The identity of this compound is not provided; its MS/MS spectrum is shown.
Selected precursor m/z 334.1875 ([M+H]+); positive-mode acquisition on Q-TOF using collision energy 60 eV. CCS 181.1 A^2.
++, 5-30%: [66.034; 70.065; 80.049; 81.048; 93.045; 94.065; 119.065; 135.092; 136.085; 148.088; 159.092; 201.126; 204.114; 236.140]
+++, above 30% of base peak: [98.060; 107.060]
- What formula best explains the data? C16H23N5O3
- What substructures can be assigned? alcohol, methoxy, aniline nitrogen, piperidine, pyrimidine
- Library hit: 1-[2-(methoxymethyl)-6-methylpyrimidin-4-yl]-3-[(3-methyl-1,2,4-oxadiazol-5-yl)methyl]piperidin-3-ol
- Structure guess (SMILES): COCc1nc(C)cc(N2CCCC(O)(Cc3nc(C)no3)C2)n1
